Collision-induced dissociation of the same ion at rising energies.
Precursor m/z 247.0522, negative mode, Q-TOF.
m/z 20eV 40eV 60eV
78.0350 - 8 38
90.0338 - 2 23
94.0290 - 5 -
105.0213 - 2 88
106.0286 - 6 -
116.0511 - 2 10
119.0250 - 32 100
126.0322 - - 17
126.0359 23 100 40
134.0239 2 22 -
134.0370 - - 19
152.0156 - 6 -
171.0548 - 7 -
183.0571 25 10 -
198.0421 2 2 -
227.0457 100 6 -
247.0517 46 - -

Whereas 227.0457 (C12H7N2O3-) is the most intense fragment under gentle conditions, 119.0250 (C6H3N2O-) prevails under harsh ones.
How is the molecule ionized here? [M-H]-
Key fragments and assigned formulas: 227.0457 C12H7N2O3-; 134.0239 C7H4NO2-; 126.0359 C6H5FNO-; 119.0250 C6H3N2O-; 105.0213 C6H3NO-; 90.0338 C6H4N-; 78.0350 C5H4N-
Suggest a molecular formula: C12H9FN2O3
Resolved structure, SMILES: O=C(Nc1cccc(O)c1F)c1ncccc1O
